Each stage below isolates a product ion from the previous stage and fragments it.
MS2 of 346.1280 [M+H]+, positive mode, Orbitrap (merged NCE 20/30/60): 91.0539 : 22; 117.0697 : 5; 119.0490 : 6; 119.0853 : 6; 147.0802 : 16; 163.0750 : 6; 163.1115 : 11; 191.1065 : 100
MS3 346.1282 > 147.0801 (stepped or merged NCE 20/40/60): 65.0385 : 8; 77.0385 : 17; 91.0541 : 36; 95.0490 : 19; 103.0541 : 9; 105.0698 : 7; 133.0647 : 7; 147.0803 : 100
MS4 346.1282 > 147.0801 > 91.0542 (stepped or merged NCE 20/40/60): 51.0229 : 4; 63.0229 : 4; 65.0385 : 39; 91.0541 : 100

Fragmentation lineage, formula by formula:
C18H20NO6+ -(C8H9NO5)-> C10H11O+ -(C3H4O)-> C7H7+
FORMULA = C18H19NO6
SMILES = c1(C(=O)NCc2cc3c(cc2OCC)CC(C)O3)ccc(C(=O)O)o1
